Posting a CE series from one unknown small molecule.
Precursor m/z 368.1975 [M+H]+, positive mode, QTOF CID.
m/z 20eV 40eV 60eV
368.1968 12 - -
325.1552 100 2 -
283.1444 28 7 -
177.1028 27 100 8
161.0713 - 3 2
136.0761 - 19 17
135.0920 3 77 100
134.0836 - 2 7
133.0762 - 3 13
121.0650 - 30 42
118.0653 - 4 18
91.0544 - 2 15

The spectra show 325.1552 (C19H21N2O3+) as the strongest signal at low energy, with 135.0920 (C8H11N2+) taking its place at high energy.
Give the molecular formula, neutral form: C21H25N3O3. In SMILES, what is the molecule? COc1cccc(CC(=O)N2CCc3ccc(NC(=O)CC(C)N)cc32)c1.
